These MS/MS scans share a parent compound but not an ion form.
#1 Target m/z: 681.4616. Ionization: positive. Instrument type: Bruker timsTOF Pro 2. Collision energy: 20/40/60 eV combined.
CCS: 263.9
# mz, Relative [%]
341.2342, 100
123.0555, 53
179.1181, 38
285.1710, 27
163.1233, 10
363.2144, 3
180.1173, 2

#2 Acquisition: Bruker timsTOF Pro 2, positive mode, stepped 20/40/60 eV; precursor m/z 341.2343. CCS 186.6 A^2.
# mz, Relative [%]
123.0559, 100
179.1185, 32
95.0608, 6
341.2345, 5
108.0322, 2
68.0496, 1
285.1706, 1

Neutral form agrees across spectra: 340.2272 from 681.4616 as [2M+H]+; 340.2270 from 341.2343 as [M+H]+.
FORMULA	C20H28N4O
FRAGMENTS	from the [M+H]+ precursor, 179.1185 C10H15N2O+; 123.0559 C6H7N2O+; 95.0608 C5H7N2+
SMILES	CCc1c(C(=O)N2CCC(Nc3ccccc3)C2)cnn1C(C)(C)C
